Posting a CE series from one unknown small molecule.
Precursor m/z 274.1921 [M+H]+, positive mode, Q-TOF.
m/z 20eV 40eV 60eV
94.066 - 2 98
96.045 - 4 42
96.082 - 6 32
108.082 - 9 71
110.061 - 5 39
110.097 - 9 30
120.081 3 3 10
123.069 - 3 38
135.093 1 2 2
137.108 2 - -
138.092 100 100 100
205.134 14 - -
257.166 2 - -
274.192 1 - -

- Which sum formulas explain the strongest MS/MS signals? 205.134 C12H17N2O+; 138.092 C8H12NO+; 123.069 C7H9NO+; 120.081 C8H10N+; 110.097 C7H12N+; 110.061 C6H8NO+; 108.082 C7H10N+; 96.082 C6H10N+
- State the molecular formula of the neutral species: C16H23N3O
- Structure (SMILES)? C1CCC(c2ccc[nH]2)N1Cc1oc(C(C)C)nc1C
